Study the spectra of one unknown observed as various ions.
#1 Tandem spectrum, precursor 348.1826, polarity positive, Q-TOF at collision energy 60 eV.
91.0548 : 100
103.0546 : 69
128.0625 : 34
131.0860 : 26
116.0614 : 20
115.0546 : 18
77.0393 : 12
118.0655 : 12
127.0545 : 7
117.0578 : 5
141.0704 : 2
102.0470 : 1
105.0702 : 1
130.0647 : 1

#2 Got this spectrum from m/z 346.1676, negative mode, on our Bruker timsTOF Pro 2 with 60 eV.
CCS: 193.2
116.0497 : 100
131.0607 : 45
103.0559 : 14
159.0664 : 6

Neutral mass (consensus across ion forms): 347.1753 from 348.1826 as [M+H]+, 347.1749 from 346.1676 as [M-H]-
1. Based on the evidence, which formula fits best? C20H21N5O
2. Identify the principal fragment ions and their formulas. from the [M+H]+ precursor, 131.0860 C10H11+; 128.0625 C10H8+; 116.0614 C9H8+; 103.0546 C8H7+; 91.0548 C7H7+
3. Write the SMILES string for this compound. Cc1ccc(-c2nnn(CC(=O)NCC3(c4ccccc4)CC3)n2)cc1
